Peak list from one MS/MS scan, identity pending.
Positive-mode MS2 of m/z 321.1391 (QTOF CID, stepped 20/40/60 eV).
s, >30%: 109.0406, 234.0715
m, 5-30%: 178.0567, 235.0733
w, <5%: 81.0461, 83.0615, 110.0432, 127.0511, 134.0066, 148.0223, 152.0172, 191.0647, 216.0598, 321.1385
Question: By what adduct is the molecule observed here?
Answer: [M+H]+
Question: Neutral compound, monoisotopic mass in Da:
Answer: 320.1307
Question: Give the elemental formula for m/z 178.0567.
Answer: C9H10N2S+
Question: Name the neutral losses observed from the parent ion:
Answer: C4H9NO (morpholine) to 234.0715
Question: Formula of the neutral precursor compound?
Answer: C15H20N4O2S
Question: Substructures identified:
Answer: amide, tertiary amine, morpholine, thiophene, imidazole
Question: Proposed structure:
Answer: c1(C(=O)NCC(c2cccs2)N2CCOCC2)nccn1C
Question: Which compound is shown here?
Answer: 1-methyl-N-[2-(morpholin-4-yl)-2-(thiophen-2-yl)ethyl]-1H-imidazole-2-carboxamide
